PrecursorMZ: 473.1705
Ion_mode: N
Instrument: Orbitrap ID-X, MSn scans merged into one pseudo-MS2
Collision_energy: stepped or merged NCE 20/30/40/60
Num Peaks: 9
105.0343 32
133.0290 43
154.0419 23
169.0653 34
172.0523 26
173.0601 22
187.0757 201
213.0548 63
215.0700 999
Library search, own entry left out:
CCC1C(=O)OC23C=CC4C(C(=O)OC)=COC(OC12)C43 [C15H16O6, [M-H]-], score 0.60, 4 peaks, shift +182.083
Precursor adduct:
[M-H]-
What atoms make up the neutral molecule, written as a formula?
C27H26N2O6
Unsaturation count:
16
Identify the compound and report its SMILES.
Cc1cc(OC(C)C(=O)NC(Cc2c[nH]c3ccccc23)C(=O)O)c2c3c(c(=O)oc2c1)CCC3
What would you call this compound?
EiM07-17202
